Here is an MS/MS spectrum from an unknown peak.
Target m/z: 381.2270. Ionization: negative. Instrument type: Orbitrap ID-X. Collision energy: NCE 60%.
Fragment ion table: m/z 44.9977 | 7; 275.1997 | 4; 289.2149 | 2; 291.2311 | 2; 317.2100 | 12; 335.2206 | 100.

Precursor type [M+HCOO]-; M(neutral) = 381.2270 - 44.9982 = 336.2288 Da.
There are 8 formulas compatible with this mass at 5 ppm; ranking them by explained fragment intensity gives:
C20H32O4 -3.8 ppm, 100%
C18H34F2OS -3.1 ppm, 94%
C15H33ClN4O2 -1.2 ppm, 21%
m/z 275.1997 is explained by C20H32O4 as C18H27O2-; no subformula of C18H34F2OS matches it.
C20H32O4 was retained as the molecular formula: -3.8 ppm, RDBE 5, best fragment agreement.
Candidate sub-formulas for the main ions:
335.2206 C20H31O4-, loss of formic acid from the adduct (CH2O2)
317.2100 C20H29O3-, loss of CH4O3
275.1997 C18H27O2-, loss of C3H6O4
44.9977 CHO2-, loss of C20H32O4
Fragment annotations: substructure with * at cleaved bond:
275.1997 *C(C)CCC1C(=C)CCC2C(C)(C(=O)O)CCCC12C
Organisms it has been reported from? Pinus sylvestris, Pinus merkusii, Pinus nigra and others
Here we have Dihydroagathic acid, C20H32O4, whose SMILES is C=C1CCC2C(C)(C(=O)O)CCCC2(C)C1CCC(C)CC(=O)O.
